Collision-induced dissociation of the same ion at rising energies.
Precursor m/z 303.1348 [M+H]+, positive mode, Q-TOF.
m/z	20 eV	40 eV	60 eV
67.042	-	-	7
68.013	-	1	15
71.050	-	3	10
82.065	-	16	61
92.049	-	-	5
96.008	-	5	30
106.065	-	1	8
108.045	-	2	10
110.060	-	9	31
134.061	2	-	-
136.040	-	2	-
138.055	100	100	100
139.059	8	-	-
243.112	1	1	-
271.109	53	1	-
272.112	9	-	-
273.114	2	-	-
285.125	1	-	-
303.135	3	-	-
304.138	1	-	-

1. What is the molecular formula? C16H18N2O4
2. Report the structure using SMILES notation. COC(=O)c1cc(NC(=O)c2ncoc2C(C)C)ccc1C
